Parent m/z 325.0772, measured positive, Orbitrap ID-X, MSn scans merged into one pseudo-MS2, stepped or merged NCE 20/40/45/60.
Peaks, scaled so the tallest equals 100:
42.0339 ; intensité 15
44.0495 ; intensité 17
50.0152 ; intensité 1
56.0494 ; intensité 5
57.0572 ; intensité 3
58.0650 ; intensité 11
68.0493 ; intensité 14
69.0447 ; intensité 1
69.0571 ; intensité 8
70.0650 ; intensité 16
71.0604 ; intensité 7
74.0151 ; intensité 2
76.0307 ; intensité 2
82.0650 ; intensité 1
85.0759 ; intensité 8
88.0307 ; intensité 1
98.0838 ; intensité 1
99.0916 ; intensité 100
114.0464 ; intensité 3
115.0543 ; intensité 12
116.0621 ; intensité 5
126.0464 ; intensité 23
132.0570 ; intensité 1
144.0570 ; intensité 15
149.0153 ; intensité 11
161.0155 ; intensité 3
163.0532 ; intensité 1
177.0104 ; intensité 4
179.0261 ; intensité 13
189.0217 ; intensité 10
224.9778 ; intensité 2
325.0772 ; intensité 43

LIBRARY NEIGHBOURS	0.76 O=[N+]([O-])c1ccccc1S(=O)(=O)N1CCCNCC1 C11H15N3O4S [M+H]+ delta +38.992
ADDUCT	[M+H]+
NEUTRAL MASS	324.0699
FORMULA	C15H17ClN2O2S
CLASS	Naphthalene sulfonic acids and derivatives
GROUPS	secondary amine; sulfonamide; benzene ring; aryl chloride
SMILES	O=S(=O)(c1cccc2c(Cl)cccc12)N1CCCNCC1
NAME	ML-9 free base
